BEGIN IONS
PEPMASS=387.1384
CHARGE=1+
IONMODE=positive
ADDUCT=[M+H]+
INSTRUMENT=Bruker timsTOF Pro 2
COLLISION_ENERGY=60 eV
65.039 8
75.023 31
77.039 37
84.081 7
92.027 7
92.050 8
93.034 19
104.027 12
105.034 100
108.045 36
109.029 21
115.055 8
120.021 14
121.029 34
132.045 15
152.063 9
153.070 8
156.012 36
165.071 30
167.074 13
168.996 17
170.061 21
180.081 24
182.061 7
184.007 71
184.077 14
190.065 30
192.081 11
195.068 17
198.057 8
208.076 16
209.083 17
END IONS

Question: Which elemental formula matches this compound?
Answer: C20H22N2O4S
Question: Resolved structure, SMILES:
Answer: O=C(Nc1ccc2c(c1)COC2)c1cccc(S(=O)(=O)NC2CCCC2)c1
